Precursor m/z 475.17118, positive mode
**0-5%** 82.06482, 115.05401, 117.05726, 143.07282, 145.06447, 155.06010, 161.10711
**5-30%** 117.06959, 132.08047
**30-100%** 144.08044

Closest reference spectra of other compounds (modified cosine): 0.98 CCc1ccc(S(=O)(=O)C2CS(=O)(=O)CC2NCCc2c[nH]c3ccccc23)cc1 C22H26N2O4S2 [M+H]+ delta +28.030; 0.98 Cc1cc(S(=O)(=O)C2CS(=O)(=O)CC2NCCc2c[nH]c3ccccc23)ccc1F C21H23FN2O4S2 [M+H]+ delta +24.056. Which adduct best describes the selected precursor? [M+H]+. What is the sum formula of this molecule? C24H30N2O4S2. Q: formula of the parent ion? C24H31N2O4S2+. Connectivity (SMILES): CC(C)(C)c1ccc(S(=O)(=O)C2CS(=O)(=O)CC2NCCc2c[nH]c3ccccc23)cc1. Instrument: Orbitrap ID-X. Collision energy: 60% (normalized).
